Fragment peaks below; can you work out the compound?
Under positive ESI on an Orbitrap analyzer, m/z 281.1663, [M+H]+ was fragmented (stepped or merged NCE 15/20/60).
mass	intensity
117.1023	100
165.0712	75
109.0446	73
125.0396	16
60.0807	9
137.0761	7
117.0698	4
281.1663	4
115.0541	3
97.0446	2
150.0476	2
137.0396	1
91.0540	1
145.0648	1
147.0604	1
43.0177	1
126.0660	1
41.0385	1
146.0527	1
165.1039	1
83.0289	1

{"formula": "C15H21FN2O2", "smiles": "CC(C)NC(=O)CNC1CCCOc2ccc(F)cc21"}
